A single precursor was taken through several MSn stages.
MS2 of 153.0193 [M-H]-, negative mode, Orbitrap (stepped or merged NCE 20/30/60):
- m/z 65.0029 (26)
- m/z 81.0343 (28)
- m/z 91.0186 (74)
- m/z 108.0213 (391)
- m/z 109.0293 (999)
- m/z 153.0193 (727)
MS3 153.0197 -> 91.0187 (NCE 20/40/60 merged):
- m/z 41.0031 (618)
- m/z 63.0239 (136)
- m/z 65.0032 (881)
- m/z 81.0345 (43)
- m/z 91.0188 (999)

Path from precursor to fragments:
C7H5O4- -(CH2O3)-> C6H3O-
Q: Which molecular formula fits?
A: C7H6O4
Q: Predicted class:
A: Benzoic acids and derivatives
Q: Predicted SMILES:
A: O=C(O)c1cccc(O)c1O
Q: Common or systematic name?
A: 2,3-Dihydroxybenzoic acid
